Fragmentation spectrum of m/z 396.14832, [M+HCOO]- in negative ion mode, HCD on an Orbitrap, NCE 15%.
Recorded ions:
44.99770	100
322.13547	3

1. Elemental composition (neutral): C19H18FN5O
2. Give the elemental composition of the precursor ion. C20H19FN5O3-
3. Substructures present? amide, benzene ring, pyrrolidine, aryl fluoride
4. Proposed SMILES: O=C(c1cccc(-n2cnnn2)c1)N1CCCC1Cc1ccc(F)cc1
